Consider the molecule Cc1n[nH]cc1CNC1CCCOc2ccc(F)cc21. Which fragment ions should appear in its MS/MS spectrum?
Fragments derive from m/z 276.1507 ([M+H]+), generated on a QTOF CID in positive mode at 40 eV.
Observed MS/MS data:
TALL (> 30 %): 95.0606 [C5H7N2+] / 109.0452 [C7H6F+] / 165.0712 [C10H10FO+]. MEDIUM (5–30 %): 117.0706 / 125.0399 [C7H6FO+] / 137.0403 [C8H6FO+] / 137.0766 [C9H10F+]. SHORT (≤ 5 %): 112.0868 [C5H10N3+].
